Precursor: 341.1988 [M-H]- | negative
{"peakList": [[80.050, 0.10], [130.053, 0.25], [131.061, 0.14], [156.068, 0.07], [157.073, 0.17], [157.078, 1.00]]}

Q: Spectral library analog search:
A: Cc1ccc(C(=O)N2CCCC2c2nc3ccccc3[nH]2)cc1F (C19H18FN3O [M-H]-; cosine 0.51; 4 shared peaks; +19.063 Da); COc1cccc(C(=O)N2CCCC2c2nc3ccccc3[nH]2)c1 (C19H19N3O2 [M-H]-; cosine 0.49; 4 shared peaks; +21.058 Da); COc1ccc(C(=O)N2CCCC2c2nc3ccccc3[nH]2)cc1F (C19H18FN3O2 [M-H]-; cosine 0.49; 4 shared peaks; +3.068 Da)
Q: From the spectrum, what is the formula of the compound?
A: C19H26N4O2
Q: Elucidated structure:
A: c1cccc2[nH]c(CCCNC(=O)N3CCC4(CCOCC4)C3)nc12
Q: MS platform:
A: Bruker timsTOF Pro 2
Q: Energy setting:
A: 60 eV
Q: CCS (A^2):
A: 181.9
